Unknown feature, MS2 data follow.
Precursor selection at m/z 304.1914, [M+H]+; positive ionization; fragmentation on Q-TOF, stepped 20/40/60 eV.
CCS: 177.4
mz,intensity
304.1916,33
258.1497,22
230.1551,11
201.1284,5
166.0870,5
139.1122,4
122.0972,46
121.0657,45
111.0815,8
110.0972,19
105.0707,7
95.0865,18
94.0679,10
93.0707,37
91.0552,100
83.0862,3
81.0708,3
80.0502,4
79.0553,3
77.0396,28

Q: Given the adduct [M+H]+, what is the neutral mass? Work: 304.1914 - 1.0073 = 303.1841 Da.
Searched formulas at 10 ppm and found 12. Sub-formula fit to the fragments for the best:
C18H25NO3 +2.2 ppm, 97%
C12H26N5O2P +5.6 ppm, 97%
C11H22FN7O2 +7.3 ppm, 97%
Fragment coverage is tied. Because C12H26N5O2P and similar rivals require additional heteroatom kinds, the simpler C18H25NO3 is chosen (+2.2 ppm; RDBE 7).
Fragment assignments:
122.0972 C8H12N+, loss of C10H14O3
121.0657 C8H9O+, loss of C10H17NO2
93.0707 C7H9+, loss of C11H17NO3
91.0552 C7H7+, loss of C11H19NO3
77.0396 C6H5+, loss of C12H21NO3; phenyl
Rough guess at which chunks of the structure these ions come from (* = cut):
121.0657 *COc1ccccc1C
93.0707 *c1ccccc1C
91.0552 *c1ccccc1C
77.0396 *c1ccccc1*
Hence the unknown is CCOC1CC(NC(=O)COc2ccccc2C)C12CCC2, corresponding to C18H25NO3.
